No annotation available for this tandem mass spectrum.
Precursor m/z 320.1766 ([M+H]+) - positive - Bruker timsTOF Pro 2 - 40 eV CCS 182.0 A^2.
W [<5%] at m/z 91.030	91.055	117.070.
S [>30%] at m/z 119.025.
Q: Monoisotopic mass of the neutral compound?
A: 319.1685
Q: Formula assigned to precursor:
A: C20H22N3O+
Q: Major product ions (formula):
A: 119.025 C6H3N2O+; 117.070 C9H9+; 91.055 C7H7+
Q: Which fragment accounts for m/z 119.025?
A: C6H3N2O+
Q: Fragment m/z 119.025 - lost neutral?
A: C14H19N
Q: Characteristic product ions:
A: 91.055 = benzyl/tropylium
Q: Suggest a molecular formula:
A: C20H21N3O
Q: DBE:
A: 12
Q: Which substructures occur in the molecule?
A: amide; nitrile; benzene ring
Q: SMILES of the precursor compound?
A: N#Cc1cc(C(=O)N2CC3(CCCCC3)C2c2ccccc2)c[nH]1
